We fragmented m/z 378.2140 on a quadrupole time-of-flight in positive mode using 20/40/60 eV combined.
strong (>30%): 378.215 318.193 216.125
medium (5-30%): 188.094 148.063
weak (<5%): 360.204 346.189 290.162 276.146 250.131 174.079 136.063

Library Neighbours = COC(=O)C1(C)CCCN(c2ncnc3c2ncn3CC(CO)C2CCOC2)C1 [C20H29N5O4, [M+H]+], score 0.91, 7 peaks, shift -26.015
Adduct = [M+H]+
Formula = C18H27N5O4
Rdbe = 8
Groups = ester, alcohol, methoxy, piperidine, imidazole, pyrimidine
Smiles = COC(=O)C1(C)CCCN(c2ncnc3c2ncn3CC(C)(CO)CO)C1
